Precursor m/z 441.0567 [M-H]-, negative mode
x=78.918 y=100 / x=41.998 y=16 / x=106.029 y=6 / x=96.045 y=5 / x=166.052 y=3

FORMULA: C20H19BrN4O3
PRECURSOR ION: C20H18BrN4O3-
FRAGMENTS: 41.998 CNO-
DIAGNOSTIC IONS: 41.998 = cyanate
SMILES: O=C(Cn1cc(-c2nc(-c3cccc(Br)c3)no2)ccc1=O)NC1CCCC1
INSTRUMENT: Orbitrap ID-X
COLLISION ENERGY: NCE 60
